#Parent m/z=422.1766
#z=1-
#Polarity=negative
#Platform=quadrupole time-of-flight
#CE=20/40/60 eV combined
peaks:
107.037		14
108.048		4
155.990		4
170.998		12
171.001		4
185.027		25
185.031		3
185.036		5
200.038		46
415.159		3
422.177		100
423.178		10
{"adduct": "[M-H]-", "formula": "C20H29N3O5S", "smiles": "CCOc1ccc(S(=O)(=O)N2CCC(C(=O)NC3C(=O)NCCC3C)CC2)cc1", "name": "1-(4-ethoxybenzenesulfonyl)-N-(4-methyl-2-oxopiperidin-3-yl)piperidine-4-carboxamide"}
